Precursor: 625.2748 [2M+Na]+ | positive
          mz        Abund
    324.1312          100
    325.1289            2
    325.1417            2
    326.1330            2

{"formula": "C16H19N3O3", "fragments": "324.1312 C16H19N3NaO3+", "instrument": "Bruker timsTOF Pro 2", "collision_energy": "20 eV", "ccs": "246.9"}
